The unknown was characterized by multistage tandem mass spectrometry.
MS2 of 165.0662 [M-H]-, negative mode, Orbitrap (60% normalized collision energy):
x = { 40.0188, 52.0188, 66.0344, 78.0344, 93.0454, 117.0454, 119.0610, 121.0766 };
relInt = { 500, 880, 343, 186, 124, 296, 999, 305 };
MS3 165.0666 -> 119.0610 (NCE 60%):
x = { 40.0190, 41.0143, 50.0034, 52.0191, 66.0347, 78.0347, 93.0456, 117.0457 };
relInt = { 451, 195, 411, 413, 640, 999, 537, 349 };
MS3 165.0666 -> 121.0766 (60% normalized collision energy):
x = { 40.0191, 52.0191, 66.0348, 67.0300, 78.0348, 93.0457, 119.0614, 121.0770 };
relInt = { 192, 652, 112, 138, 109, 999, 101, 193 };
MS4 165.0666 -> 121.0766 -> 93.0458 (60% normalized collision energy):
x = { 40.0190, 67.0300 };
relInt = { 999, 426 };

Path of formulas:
C8H9N2O2- -(CH2O2)-> C7H7N2-
C8H9N2O2- -(CO2)-> C7H9N2- -(C2H4)-> C5H5N2-
Write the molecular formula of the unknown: C8H10N2O2
Propose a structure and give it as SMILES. OC(=O)c1n[nH]c2c1CCCC2
Compound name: 4,5,6,7-Tetrahydro-1H-indazole-3-carboxylic acid
